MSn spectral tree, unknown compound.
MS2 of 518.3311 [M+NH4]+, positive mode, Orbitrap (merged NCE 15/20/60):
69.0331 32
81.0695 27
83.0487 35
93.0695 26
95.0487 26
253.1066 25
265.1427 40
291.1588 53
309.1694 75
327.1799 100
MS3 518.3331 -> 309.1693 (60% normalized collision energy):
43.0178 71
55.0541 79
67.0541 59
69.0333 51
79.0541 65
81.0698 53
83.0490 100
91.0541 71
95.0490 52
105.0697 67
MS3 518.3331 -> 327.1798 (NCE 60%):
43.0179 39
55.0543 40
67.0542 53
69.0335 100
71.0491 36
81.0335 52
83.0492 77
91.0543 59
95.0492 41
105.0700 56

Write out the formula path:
C26H48NO9+ -(C9H23NO4)-> C17H25O5+
C26H48NO9+ -(C9H21NO3)-> C17H27O6+
FORMULA	C26H44O9
CLASS	Lipids and lipid-like molecules > Fatty Acyls > Fatty acids and conjugates
SMILES	CC(=CC(=O)OCCCCCCCCC(=O)O)CC1OCC(CC2OC2C(C)C(C)O)C(O)C1O
NAME	Mupirocin
MAIN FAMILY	Pseudomonadaceae
